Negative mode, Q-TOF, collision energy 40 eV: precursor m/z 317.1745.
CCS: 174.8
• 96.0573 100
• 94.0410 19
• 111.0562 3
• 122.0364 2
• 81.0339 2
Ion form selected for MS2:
[M-H]-
Possible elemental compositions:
C17H28F2OS (-3.5 ppm), C19H26O4 (-4.2 ppm), C15H22N6O2 (+4.3 ppm); 22 CHNOPSFCl formulas within 10 ppm
Proposed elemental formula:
C15H22N6O2
Putative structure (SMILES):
n1(C)nncc1CC(=O)NC1CCCC1Oc1cnn(CC)c1
